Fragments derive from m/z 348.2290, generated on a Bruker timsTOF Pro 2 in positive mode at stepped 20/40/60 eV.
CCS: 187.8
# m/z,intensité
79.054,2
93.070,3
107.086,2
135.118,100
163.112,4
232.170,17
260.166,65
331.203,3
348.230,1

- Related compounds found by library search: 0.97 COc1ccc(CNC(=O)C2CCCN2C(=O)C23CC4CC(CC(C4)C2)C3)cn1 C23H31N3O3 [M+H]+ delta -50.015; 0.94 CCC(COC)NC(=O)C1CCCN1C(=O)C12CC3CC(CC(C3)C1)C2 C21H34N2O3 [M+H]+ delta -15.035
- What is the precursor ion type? [M+H]+
- Based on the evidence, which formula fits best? C19H29N3O3
- Write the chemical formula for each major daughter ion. 260.166 C16H22NO2+, 232.170 C15H22NO+, 135.118 C10H15+
- What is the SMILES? C12CC3CC(C1)CC(C(=O)N1CCCC1C(=O)NC(C)C(N)=O)(C3)C2
